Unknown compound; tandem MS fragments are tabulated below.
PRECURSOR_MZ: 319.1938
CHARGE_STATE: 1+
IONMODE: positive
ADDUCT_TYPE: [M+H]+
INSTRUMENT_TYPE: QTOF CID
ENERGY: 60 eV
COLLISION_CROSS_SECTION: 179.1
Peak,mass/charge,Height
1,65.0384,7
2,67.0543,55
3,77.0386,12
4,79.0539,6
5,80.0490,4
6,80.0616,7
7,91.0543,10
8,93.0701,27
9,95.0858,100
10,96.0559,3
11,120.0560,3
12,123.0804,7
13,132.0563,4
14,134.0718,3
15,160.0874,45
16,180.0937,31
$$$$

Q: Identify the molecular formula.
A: C17H23FN4O
Q: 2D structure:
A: O=C(NCC1CC(F)CN1c1cccnn1)C1=CCCCCC1
Q: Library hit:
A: N-{[(2S,4S)-4-fluoro-1-(pyridazin-3-yl)pyrrolidin-2-yl]methyl}cyclohept-1-ene-1-carboxamide
